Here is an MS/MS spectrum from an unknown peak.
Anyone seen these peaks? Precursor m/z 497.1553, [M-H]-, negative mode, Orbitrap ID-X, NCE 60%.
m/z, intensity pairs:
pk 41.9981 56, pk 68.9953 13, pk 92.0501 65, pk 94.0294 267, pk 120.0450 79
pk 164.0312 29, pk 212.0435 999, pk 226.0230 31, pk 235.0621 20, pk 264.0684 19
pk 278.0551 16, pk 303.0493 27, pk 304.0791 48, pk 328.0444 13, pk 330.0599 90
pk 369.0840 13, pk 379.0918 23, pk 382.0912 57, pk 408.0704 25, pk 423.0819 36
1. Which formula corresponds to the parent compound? C24H21F3N6O3
2. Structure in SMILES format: CCOCCn1cc(C(=O)Nc2ccc(-n3nc(-c4cccnc4)cc3C(F)(F)F)cn2)ccc1=O
